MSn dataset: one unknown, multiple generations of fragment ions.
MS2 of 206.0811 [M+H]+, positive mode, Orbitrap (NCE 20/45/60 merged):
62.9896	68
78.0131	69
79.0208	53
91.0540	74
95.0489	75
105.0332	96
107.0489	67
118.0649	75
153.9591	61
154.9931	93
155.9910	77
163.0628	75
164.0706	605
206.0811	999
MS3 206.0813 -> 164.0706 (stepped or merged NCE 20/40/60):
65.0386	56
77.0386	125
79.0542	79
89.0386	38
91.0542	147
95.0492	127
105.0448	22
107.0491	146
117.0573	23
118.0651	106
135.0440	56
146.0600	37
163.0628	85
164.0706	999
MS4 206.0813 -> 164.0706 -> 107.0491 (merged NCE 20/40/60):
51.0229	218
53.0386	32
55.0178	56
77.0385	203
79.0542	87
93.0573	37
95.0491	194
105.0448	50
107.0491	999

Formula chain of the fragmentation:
C11H12NO3+ -(C2H2O)-> C9H10NO2+ -(C2H3NO)-> C7H7O+
1. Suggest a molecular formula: C11H11NO3
2. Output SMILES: CN1C(=O)CCc2ccc(C(=O)O)cc21
